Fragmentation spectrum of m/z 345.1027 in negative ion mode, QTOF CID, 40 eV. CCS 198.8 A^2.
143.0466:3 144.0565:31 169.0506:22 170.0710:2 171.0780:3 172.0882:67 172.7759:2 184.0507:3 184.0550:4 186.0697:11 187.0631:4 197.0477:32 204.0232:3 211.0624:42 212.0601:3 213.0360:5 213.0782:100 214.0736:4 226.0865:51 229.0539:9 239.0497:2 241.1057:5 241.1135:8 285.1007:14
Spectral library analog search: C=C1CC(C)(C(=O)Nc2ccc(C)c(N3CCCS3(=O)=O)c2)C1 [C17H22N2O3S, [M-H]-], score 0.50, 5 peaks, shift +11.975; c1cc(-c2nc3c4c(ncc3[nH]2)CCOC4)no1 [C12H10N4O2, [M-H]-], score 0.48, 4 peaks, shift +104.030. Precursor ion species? [M-H]-. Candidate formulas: C16H18N4O3S (0.0 ppm), C11H19ClN8OS (+2.5 ppm), C13H24F2O4S2 (+4.5 ppm), C19H14N4O3 (+9.8 ppm); 87 CHNOPSFCl formulas within 10 ppm. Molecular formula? C16H18N4O3S. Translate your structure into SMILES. CCOC(=O)C1CSCCN1C(=O)c1cccc(-c2ncn[nH]2)c1.
